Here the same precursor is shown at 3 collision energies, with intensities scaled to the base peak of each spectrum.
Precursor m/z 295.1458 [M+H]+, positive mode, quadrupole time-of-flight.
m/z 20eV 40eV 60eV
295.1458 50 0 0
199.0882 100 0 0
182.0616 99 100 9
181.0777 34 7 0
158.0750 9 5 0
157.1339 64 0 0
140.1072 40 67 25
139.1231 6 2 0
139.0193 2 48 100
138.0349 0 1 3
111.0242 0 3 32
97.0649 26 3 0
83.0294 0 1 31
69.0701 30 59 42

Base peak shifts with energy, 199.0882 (C9H12FN2O2+) first, then 139.0193 (C7H4FO2+) at the top of the ramp.
- What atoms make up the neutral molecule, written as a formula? C15H19FN2O3
- Give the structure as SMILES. Oc1ccc(F)cc1C(=O)NCCNC(=O)C1CCCC1
